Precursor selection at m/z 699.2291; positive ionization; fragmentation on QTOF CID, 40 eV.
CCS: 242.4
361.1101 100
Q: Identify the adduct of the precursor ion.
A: [2M+Na]+
Q: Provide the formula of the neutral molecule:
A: C17H20ClFN2O2
Q: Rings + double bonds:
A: 8
